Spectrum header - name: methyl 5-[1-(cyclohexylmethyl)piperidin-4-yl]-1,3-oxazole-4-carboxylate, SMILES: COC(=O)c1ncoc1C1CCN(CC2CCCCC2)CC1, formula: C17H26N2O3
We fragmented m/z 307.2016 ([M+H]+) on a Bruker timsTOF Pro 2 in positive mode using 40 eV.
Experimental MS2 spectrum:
over 30%: m/z 106.0653 / 134.0604 / 161.0716 / 179.0820 / 275.1760 / 307.2019
5 to 30%: m/z 97.1017 / 133.0765 / 150.0555 / 151.0870 / 211.1084
Ion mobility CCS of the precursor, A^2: 173.4
